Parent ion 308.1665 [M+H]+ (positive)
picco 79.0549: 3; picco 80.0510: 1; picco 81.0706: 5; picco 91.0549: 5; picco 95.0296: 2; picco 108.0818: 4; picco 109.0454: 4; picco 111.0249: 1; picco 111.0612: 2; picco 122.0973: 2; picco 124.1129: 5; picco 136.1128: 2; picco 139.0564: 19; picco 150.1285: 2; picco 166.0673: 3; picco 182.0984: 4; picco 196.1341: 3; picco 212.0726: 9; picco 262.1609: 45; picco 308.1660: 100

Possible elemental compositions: C10H22FN7OS (+0.5 ppm), C17H22FNO3 (+2.8 ppm), C11H23FN5O2P (+6.1 ppm), C20H21NO2 (+6.5 ppm), C14H26FNO3S (-8.2 ppm); 21 CHNOPSFCl formulas within 10 ppm
Elemental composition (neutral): C17H22FNO3
What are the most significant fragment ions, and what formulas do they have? 262.1609 C16H21FNO+, 212.0726 C10H11FNO3+, 139.0564 C8H8FO+, 124.1129 C8H14N+, 81.0706 C6H9+
What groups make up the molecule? carboxylic acid, tertiary amine, benzene ring, pyrrolidine, aryl fluoride
Annotated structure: O(CCN1C(C(=O)O)CC2CCCCC21)c1ccccc1F
Instrument: Bruker timsTOF Pro 2
Energy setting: stepped 20/40/60 eV
Collision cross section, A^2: 169.2
